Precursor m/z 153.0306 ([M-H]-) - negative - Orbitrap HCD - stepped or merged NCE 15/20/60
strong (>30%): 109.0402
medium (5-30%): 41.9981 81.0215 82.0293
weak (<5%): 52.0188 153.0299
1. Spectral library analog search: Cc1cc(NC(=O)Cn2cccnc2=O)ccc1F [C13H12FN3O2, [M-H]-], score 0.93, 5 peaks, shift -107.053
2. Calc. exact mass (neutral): 154.0378
3. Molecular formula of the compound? C6H6N2O3
4. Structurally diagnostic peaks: 41.9981 = cyanate
5. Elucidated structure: O=C(O)Cn1cccnc1=O
